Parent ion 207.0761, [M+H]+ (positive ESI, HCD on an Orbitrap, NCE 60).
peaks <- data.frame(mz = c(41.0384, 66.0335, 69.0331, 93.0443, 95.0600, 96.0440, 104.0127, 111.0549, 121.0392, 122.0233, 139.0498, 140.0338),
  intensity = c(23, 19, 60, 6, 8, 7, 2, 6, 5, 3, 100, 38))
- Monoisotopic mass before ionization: 206.0691
- State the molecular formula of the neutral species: C10H10N2O3
- Which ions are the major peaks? 139.0498 C6H7N2O2+, 95.0600 C5H7N2+, 69.0331 C4H5O+, 66.0335 C4H4N+, 41.0384 C3H5+
- Give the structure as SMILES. N(C(=O)C1CC1)c1cc(C(=O)O)ccn1
